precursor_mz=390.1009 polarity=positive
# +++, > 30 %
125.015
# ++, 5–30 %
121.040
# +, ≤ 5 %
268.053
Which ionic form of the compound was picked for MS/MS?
[M+H]+
Neutral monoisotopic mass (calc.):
389.0931
Possible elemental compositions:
C22H16ClN3O2 (+1.3 ppm), C13H20N5O5PS (+3.5 ppm), C18H14F3N5S (+3.7 ppm); 71 CHNOPSFCl formulas within 5 ppm
Assigned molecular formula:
C22H16ClN3O2
What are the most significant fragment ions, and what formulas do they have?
125.015 C7H6Cl+; 121.040 C6H5N2O+
Which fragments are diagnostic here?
125.015 = chlorobenzyl
Annotated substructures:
amide; ketone; benzene ring; pyridine; indole; aryl chloride
Identify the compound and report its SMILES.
O=C(Nc1ccncc1)C(=O)c1cn(Cc2ccc(Cl)cc2)c2ccccc12
Give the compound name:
Indibulin
Instrument:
Orbitrap ID-X
Collision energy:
NCE 60
